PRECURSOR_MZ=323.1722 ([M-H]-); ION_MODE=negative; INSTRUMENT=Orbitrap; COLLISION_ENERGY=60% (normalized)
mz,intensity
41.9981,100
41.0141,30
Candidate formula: C15H24N4O4. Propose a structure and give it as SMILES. NC(=O)c1noc(C(CCCC2CCCCC2)CC(=O)NO)n1.
